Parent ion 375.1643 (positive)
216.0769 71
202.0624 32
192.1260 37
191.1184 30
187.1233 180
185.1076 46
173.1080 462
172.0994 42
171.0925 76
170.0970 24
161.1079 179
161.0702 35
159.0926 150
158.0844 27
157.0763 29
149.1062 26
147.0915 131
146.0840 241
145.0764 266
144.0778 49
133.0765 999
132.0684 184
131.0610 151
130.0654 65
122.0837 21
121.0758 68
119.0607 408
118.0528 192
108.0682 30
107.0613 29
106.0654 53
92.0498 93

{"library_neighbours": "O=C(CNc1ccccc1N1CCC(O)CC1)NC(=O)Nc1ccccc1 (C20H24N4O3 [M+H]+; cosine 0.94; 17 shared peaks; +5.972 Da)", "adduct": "[M+H]+", "neutral_mass": "374.1566", "formula": "C16H21F3N4O3", "groups": "amide; imide; alcohol; aniline nitrogen; urea; benzene ring; piperidine", "smiles": "O=C(CNc1ccccc1N1CCC(O)CC1)NC(=O)NCC(F)(F)F", "name": "1-(2-{[2-(4-hydroxypiperidin-1-yl)phenyl]amino}acetyl)-3-(2,2,2-trifluoroethyl)urea", "instrument": "Bruker timsTOF Pro 2", "collision_energy": "60 eV", "ccs": "183.8"}
